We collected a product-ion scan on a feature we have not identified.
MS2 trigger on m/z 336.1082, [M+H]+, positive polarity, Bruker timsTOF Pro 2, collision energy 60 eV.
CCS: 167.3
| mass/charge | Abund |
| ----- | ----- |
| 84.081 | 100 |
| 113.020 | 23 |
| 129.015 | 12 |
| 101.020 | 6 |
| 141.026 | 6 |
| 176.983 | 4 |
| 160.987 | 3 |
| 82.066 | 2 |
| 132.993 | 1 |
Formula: C14H19F2NO4S
Smiles: O=S(=O)(c1c(F)cccc1F)N1CC(COC)OC(C)(C)C1
